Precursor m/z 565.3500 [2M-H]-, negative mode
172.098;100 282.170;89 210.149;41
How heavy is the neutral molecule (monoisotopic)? 283.1784
Molecular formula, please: C15H25NO4
2D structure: O=C(O)CCN(C(=O)CC1CCCC1)C1CCOCC1
Instrument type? Bruker timsTOF Pro 2
Collision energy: 40 eV
Collision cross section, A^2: 246.8
